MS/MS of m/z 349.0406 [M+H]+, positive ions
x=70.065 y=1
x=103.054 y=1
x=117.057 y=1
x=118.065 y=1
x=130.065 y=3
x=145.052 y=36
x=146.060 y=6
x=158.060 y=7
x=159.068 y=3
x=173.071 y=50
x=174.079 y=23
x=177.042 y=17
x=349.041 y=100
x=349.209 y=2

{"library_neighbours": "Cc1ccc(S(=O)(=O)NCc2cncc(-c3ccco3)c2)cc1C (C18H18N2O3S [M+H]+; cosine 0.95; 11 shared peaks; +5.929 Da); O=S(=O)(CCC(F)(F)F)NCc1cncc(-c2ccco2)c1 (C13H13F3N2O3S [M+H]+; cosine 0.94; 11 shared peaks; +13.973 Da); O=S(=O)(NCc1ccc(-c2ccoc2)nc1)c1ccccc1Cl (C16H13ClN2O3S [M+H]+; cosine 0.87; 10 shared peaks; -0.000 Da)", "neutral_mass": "348.0335", "formula": "C16H13ClN2O3S", "precursor_ion": "C16H14ClN2O3S+", "rdbe": "11", "smiles": "O=S(=O)(NCc1cncc(-c2ccco2)c1)c1ccccc1Cl", "instrument": "Orbitrap ID-X", "collision_energy": "merged NCE 20/45/60"}
